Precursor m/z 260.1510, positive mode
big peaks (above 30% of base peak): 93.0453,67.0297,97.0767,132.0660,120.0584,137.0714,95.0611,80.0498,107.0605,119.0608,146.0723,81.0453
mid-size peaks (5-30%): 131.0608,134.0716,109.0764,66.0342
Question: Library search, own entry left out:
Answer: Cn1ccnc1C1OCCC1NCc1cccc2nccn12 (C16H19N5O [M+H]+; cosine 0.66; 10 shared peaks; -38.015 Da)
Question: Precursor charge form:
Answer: [M+H]+
Question: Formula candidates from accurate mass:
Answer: C13H17N5O (+1.6 ppm), C10H18FN5O2 (-2.8 ppm), C13H25NS2 (+3.4 ppm), C8H17F4N5 (+6.6 ppm), C12H21NO5 (+6.8 ppm); 8 CHNOPSFCl formulas within 10 ppm
Question: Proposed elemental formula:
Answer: C13H17N5O
Question: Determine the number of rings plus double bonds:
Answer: 8
Question: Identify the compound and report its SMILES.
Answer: Cc1cc(C)n(-c2cc(N3CCOCC3)ncn2)n1
Question: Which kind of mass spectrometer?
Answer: Bruker timsTOF Pro 2
Question: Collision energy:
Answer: 60 eV
Question: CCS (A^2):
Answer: 160.8
